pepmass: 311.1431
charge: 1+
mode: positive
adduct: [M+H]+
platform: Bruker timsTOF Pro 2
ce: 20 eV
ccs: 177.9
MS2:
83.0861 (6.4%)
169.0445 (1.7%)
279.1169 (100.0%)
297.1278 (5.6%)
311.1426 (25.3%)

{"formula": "C15H22N2O3S", "fragments": "297.1278 C14H21N2O3S+, 279.1169 C14H19N2O2S+, 83.0861 C6H11+", "neutral_losses": "CH4O (methanol) to 279.1169", "smiles": "COC(=O)c1nc(NC(=O)C2(C)CCCC2)sc1C(C)C"}
